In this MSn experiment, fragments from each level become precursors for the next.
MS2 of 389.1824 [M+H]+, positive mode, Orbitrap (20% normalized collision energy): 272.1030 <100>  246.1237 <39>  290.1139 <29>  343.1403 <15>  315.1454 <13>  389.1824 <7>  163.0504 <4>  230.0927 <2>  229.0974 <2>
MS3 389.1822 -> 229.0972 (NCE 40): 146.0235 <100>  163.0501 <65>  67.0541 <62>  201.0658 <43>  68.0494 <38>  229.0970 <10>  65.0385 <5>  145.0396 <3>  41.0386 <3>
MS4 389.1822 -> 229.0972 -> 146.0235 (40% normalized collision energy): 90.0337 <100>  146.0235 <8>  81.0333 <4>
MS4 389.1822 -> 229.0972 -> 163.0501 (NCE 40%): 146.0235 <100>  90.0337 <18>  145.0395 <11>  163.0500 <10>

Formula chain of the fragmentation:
C19H25N4O5+ -(C6H12N2O3)-> C13H13N2O2+ -(C5H9N)-> C8H4NO2+
C19H25N4O5+ -(C6H12N2O3)-> C13H13N2O2+ -(C5H6)-> C8H7N2O2+
1. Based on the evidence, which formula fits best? C19H24N4O5
2. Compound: ethyl 2-(4-(2,4-dioxo-1,2-dihydroquinazolin-3(4H)-yl)piperidine-1-carboxamido)propanoate
3. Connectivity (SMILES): c1(=O)[nH]c2ccccc2c(=O)n1C1CCN(C(=O)NC(C)C(=O)OCC)CC1
